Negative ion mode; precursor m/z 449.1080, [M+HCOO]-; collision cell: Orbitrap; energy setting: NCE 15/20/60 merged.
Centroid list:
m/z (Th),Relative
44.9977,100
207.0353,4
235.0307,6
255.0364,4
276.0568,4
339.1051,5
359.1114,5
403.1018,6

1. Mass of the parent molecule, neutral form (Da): 404.1096
2. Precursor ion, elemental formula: C20H16F3N4O5-
3. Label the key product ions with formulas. 403.1018 C19H14F3N4O3-, 359.1114 C18H14F3N4O-, 44.9977 CHO2-
4. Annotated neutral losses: CH2O2 (formic acid from the adduct) to 403.1018
5. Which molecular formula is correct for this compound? C19H15F3N4O3
6. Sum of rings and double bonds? 13
7. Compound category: Diazanaphthalenes / Naphthyridines
8. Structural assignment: NC1CCN(c2nc3c(cc2F)c(=O)c(C(=O)O)cn3-c2ccc(F)cc2F)C1
9. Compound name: Tosufloxacin
